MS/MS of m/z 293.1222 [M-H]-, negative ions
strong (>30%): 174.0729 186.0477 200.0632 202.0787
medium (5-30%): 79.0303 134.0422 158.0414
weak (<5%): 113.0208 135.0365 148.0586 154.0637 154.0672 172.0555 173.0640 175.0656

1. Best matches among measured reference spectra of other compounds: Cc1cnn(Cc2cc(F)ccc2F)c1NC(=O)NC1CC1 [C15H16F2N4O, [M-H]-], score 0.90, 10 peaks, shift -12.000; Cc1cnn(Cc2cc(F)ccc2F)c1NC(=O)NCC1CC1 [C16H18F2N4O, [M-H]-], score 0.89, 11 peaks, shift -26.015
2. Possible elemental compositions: C14H16F2N4O (+0.9 ppm), C9H16F6N4 (+5.3 ppm), C12H22O8 (-6.8 ppm); 26 CHNOPSFCl formulas within 10 ppm
3. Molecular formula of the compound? C14H16F2N4O
4. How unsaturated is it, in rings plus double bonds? 8
5. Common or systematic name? 1-{1-[(2,5-difluorophenyl)methyl]-4-methyl-1H-pyrazol-5-yl}-3-ethylurea
6. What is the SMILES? Cc1cnn(Cc2cc(F)ccc2F)c1NC(=O)NCC
7. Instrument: Bruker timsTOF Pro 2
8. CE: 40 eV
9. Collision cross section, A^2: 166.4
